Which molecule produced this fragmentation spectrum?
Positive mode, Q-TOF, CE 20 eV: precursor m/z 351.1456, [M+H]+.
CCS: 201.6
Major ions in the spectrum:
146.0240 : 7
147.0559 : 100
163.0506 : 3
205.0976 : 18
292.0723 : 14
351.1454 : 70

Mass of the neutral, [M+H]+ basis: 351.1456 - 1.0073 = 350.1383 Da
Accurate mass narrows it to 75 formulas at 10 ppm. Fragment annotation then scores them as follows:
C12H18N10OS -0.7 ppm, 100%
C19H18N4O3 +1.2 ppm, 100%
C17H23N2O4P -3.5 ppm, 100%
C14H19ClN8O +3.7 ppm, 100%
Tie-break: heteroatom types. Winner C19H18N4O3 (+1.2 ppm, RDBE 13); runner-up C12H18N10OS needs more element kinds.
What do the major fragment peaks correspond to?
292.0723 C16H10N3O3+, loss of C3H9N
205.0976 C11H13N2O2+, loss of C8H6N2O
147.0559 C8H7N2O+, loss of C11H12N2O2
146.0240 C8H4NO2+, loss of C11H15N3O
Proposed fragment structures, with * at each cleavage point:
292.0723 *C(=O)c1ccccc1NC(=O)c1cc(-c2ccncc2)on1
205.0976 *C(=O)Nc1ccccc1C(=O)NCCC
147.0559 *c1cc(-c2ccncc2)on1
146.0240 *C(=O)Nc1ccccc1C(*)=O
Taken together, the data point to CCCNC(=O)c1ccccc1NC(=O)c1cc(-c2ccncc2)on1 (C19H18N4O3).
